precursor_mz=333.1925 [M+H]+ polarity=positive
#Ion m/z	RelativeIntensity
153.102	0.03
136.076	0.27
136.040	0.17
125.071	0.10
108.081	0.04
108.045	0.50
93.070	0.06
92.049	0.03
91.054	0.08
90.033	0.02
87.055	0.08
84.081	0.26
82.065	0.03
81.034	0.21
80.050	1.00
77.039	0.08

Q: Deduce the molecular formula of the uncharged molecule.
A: C17H24N4O3
Q: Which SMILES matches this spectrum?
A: CCOc1cccc(CC(=O)N2CCC(N3CCNC3=O)CC2)n1
Q: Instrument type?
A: Bruker timsTOF Pro 2
Q: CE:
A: 60 eV
Q: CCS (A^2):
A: 175.7
